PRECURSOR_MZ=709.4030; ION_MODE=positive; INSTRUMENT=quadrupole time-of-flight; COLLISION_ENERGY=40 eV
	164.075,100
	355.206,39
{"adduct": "[2M+H]+", "neutral_mass": "354.1977", "formula": "C18H30N2O3S", "fragments": "164.075 C6H14NO2S+", "smiles": "CC1CCC(NC(=O)NCC2C3CC4CC(C3)CC2C4)CS1(=O)=O"}
